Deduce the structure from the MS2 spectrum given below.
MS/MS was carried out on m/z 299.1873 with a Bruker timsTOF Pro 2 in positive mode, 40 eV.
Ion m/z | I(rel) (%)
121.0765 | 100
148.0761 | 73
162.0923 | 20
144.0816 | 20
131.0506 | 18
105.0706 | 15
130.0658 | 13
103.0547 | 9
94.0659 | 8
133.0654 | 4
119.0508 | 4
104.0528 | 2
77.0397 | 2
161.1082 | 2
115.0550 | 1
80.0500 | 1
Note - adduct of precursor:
[M+H]+
Write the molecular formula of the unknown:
C17H22N4O
Structure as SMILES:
CNCCc1ccccc1C(=O)NC1CCCc2cn[nH]c21
